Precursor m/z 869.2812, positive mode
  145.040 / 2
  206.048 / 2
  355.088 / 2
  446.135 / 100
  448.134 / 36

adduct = [2M+Na]+
formula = C22H22ClN5O2
fragments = 446.135 C22H22ClN5NaO2+
smiles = O=C(NCc1cccnc1OCc1ccccc1)c1nc(N2CCCC2)ncc1Cl
instrument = Bruker timsTOF Pro 2
collision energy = 60 eV
ccs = 283.3
